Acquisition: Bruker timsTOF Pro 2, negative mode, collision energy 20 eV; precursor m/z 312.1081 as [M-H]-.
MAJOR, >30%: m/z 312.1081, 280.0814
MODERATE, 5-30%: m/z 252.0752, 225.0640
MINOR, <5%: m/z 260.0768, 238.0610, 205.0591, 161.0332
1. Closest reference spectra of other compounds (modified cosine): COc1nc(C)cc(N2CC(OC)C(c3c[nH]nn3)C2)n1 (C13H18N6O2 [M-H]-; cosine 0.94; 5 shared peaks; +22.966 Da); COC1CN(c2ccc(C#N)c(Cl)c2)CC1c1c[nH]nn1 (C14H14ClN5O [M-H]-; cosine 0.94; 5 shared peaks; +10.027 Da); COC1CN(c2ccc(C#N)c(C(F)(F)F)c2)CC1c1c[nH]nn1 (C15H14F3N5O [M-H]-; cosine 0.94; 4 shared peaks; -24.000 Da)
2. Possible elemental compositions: C13H14F3N5O (+1.1 ppm), C10H24ClN5S2 (-2.5 ppm), C11H19F3N3O2P (-4.2 ppm); 38 CHNOPSFCl formulas within 10 ppm
3. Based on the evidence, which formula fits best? C13H14F3N5O
4. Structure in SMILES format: C1C(c2c[nH]nn2)C(OC)CN1c1ccc(C(F)(F)F)cn1
